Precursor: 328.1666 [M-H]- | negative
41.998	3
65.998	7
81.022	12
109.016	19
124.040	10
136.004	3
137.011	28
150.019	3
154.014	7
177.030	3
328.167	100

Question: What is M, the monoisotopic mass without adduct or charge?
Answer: 329.1739
Question: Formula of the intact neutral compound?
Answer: C18H23N3O3
Question: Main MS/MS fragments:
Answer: 177.030 C8H5N2O3-, 137.011 C6H3NO3-, 124.040 C6H6NO2-, 109.016 C5H3NO2-, 81.022 C4H3NO-
Question: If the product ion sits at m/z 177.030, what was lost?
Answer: C10H17N
Question: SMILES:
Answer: COc1cc(=O)[nH]cc1C(=O)N1CCCCCC1c1cccn1C
Question: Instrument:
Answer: Orbitrap ID-X
Question: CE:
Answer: NCE 20/45/60 merged
